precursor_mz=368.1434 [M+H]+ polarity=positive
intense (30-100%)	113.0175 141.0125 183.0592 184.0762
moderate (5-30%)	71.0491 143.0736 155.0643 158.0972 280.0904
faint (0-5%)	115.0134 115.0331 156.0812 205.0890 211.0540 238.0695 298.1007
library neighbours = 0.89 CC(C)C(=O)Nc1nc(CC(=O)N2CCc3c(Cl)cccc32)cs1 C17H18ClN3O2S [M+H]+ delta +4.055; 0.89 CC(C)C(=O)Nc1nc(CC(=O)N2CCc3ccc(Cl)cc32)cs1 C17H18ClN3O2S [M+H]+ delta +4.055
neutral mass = 367.1354
formula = C20H21N3O2S
precursor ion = C20H22N3O2S+
smiles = CC(C)C(=O)Nc1nc(CC(=O)Nc2c(C)ccc3ccccc23)cs1
instrument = Bruker timsTOF Pro 2
collision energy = 40 eV
ccs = 195.3
